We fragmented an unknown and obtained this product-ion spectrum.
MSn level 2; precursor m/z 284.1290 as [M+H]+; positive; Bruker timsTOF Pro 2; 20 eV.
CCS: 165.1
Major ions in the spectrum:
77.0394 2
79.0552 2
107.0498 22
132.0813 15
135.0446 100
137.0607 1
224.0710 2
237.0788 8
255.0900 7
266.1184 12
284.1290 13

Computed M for [M+H]+: 284.1290 - 1.0073 = 283.1217
Candidate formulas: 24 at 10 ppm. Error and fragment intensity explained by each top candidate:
C14H18FNO4 -0.9 ppm, 80%
C17H17NO3 +3.1 ppm, 97%
C7H15F2N7O3 +4.5 ppm, 84%
C11H18N5O2P +6.8 ppm, 89%
C10H14FN7O2 +8.6 ppm, 86%
Fragment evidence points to C17H17NO3; deviation +3.1 ppm, 10 rings plus double bonds.
Breaking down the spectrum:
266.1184 C17H16NO2+, loss of water (H2O)
237.0788 C15H11NO2+, loss of C2H7O
135.0446 C8H7O2+, loss of C9H11NO
132.0813 C9H10N+, loss of C8H8O3
107.0498 C7H7O+, loss of C10H11NO2
The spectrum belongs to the C17H17NO3 compound O=C(c1ccoc1C1CC1)N1c2ccccc2CC1CO.
